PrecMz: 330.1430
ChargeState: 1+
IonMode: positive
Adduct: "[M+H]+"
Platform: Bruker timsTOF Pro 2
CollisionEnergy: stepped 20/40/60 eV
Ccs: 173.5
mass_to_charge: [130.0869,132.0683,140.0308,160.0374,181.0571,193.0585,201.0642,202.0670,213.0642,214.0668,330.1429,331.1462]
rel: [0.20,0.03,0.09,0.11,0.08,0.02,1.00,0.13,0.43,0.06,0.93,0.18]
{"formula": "C15H18F3N3O2", "groups": "alcohol; secondary amine; benzene ring; imidazole; trifluoromethyl", "smiles": "Cn1c(CNCC2(CO)COC2)nc2cc(C(F)(F)F)ccc21"}
